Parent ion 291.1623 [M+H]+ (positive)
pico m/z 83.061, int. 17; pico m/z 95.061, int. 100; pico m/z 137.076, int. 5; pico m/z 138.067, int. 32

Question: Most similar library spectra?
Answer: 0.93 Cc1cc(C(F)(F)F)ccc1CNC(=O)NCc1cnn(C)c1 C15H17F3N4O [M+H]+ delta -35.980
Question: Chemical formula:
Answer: C15H19FN4O
Question: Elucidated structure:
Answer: Cc1cc(F)ccc1CCNC(=O)NCc1cnn(C)c1
Question: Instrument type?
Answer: Bruker timsTOF Pro 2
Question: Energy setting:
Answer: 40 eV
Question: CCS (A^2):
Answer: 159.7
